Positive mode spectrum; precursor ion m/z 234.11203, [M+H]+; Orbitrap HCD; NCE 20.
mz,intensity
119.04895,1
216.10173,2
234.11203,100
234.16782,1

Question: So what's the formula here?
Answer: C13H15NO3
Question: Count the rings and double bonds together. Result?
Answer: 7
Question: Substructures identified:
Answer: carboxylic acid; aniline nitrogen; benzene ring; morpholine
Question: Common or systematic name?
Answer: 4-{8-oxa-3-azabicyclo[3.2.1]octan-3-yl}benzoic acid
Question: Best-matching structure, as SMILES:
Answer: O=C(O)c1ccc(N2CC3CCC(C2)O3)cc1
